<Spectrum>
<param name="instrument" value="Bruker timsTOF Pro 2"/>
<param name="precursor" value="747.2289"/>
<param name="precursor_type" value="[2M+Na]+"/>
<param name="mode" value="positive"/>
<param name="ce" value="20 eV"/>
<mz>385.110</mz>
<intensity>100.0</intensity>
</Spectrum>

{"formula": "C14H17F3N4O4"}
